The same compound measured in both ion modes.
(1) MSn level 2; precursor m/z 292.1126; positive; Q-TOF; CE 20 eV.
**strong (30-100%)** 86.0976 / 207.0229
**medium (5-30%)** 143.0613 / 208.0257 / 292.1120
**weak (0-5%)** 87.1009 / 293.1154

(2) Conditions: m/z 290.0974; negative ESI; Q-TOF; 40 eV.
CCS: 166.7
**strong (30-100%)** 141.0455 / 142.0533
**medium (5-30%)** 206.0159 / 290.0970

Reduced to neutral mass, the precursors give 291.1053 from 292.1126 as [M+H]+; 291.1047 from 290.0974 as [M-H]-.
Question: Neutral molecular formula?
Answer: C14H17N3O2S
Question: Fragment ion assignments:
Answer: from the [M+H]+ precursor, 207.0229 C9H7N2O2S+, 143.0613 C9H7N2+, 86.0976 C5H12N+
Question: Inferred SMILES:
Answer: C1CCCN(S(=O)(=O)Nc2cnc3ccccc3c2)C1
